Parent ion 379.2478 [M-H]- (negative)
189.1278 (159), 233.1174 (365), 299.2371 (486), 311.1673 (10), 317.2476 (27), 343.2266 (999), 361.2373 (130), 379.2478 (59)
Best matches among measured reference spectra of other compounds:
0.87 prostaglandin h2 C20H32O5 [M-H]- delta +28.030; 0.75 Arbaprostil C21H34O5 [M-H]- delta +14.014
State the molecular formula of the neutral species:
C22H36O5
From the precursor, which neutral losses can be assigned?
H2O (water) to 361.2373; H4O2 (two waters) to 343.2266
Inferred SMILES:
CCCCC(C)CC(O)C=CC1C(O)CC(=O)C1CCCCC=CC(=O)O
What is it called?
Limaprost
Which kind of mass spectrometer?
Orbitrap ID-X
Collision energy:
15% (normalized)
